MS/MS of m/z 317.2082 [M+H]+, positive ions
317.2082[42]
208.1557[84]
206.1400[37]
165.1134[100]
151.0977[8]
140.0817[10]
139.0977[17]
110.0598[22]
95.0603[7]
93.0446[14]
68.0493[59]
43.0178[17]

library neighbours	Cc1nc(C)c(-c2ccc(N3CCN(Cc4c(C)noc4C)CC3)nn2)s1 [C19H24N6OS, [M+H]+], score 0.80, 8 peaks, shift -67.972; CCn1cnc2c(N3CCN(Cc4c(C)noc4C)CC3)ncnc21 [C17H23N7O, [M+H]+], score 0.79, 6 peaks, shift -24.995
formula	C16H24N6O
smiles	Cc1noc(C)c1CN1CCN(c2nccc(N(C)C)n2)CC1
name	2-{4-[(3,5-dimethyl-1,2-oxazol-4-yl)methyl]piperazin-1-yl}-N,N-dimethylpyrimidin-4-amine
instrument	Orbitrap ID-X, MSn scans merged into one pseudo-MS2
collision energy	stepped or merged NCE 20/30/40/60
